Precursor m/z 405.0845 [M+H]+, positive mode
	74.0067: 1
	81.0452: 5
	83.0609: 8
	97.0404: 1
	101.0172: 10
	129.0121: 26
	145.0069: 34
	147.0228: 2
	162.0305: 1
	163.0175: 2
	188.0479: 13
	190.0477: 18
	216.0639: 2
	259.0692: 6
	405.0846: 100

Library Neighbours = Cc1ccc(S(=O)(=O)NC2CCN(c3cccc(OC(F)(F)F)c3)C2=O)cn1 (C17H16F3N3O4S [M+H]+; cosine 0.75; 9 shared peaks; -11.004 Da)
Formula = C15H15F3N4O4S
Precursor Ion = C15H16F3N4O4S+
Name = 1-methyl-N-{2-oxo-1-[3-(trifluoromethoxy)phenyl]pyrrolidin-3-yl}-1H-imidazole-4-sulfonamide
Smiles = Cn1cnc(S(=O)(=O)NC2CCN(c3cccc(OC(F)(F)F)c3)C2=O)c1
Instrument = Bruker timsTOF Pro 2
Collision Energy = stepped 20/40/60 eV
Ccs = 190.7
